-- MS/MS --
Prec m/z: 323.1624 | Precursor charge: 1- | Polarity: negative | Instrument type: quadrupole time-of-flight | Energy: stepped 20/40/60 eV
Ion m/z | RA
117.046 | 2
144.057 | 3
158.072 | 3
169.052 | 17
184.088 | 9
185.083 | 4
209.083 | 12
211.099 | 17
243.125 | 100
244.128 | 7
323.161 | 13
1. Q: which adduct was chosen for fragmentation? [M-H]-
2. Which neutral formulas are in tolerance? C17H20N6O (-0.6 ppm), C17H28N2S2 (+0.9 ppm), C12H20F4N6 (+3.5 ppm), C10H25N6O4P (+6.7 ppm); 34 CHNOPSFCl formulas within 10 ppm
3. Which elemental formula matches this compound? C17H20N6O
4. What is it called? 3-{2-[(2S,4R)-4-methoxy-1-[(1H-pyrazol-5-yl)methyl]pyrrolidin-2-yl]-1H-imidazol-4-yl}pyridine
5. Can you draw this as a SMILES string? COC1CC(c2nc(-c3cccnc3)c[nH]2)N(Cc2ccn[nH]2)C1
